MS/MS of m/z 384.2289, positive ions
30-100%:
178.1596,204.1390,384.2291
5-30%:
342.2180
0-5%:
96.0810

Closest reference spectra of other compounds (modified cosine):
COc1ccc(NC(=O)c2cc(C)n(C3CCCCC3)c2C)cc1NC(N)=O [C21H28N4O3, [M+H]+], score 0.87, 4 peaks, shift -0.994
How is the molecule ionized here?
[M+H]+
Calc. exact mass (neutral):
383.2209
State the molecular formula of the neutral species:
C22H29N3O3
Give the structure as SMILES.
N(C(=O)c1cc(C)n(C2CCCCC2)c1C)c1ccc(NC(C)=O)c(OC)c1
Identify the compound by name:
1-cyclohexyl-N-(4-acetamido-3-methoxyphenyl)-2,5-dimethyl-1H-pyrrole-3-carboxamide
MS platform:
Bruker timsTOF Pro 2
Energy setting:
20 eV
Collision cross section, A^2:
208.5
